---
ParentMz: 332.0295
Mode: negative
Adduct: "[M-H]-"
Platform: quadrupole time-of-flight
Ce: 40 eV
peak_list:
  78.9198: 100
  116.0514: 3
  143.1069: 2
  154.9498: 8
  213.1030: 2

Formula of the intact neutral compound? C16H16BrNO2
Identify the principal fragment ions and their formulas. 154.9498 C6H4Br-, 78.9198 Br-
Proposed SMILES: c1(COC)cccc(CNC(=O)c2ccc(Br)cc2)c1
